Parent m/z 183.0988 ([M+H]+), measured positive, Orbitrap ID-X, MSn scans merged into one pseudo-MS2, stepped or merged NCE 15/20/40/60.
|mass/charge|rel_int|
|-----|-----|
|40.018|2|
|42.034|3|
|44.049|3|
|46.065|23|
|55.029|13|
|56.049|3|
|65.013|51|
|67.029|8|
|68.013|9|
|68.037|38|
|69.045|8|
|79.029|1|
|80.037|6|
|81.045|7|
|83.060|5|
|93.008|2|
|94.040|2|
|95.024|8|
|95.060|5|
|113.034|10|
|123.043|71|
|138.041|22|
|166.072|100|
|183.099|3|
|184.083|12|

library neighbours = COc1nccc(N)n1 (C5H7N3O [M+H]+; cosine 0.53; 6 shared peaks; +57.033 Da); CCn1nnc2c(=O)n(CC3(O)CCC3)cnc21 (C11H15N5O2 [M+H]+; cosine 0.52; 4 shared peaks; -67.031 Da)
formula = C6H10N6O
precursor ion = C6H11N6O+
fragments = 166.072 C6H8N5O+; 68.037 C3H4N2+; 65.013 C3HN2+
name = dacarbazine
smiles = c1(C(N)=O)[nH]cnc1N=NN(C)C
